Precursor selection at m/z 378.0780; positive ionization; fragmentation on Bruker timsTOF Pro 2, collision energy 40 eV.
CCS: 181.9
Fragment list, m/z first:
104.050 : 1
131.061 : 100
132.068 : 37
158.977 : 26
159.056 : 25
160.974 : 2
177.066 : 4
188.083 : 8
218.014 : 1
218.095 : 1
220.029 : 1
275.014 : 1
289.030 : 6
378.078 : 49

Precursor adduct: [M+H]+. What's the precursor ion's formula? C18H18Cl2N3O2+. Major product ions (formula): 159.056 C9H7N2O+, 158.977 C7H5Cl2+, 132.068 C8H8N2+, 131.061 C8H7N2+. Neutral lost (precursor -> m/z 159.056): C9H11Cl2NO. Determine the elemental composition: C18H17Cl2N3O2. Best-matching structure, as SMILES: O=C(Cc1c[nH]c2ncccc12)N(CCO)Cc1ccc(Cl)c(Cl)c1.
